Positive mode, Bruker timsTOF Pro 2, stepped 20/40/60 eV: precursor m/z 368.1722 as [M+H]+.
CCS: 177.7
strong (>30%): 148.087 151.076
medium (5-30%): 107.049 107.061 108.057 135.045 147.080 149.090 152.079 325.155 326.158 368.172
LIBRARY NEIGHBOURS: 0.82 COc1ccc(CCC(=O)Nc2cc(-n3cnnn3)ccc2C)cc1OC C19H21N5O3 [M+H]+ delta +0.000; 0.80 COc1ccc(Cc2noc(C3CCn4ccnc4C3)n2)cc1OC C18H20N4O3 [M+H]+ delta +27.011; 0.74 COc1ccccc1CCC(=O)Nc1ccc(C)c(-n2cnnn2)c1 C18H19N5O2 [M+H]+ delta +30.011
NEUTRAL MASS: 367.1644
FORMULA: C19H21N5O3
FRAGMENTS: 151.076 C9H11O2+, 135.045 C8H7O2+, 107.049 C7H7O+
SMILES: COc1ccc(CCC(=O)Nc2cccc(-n3nnnc3C)c2)cc1OC
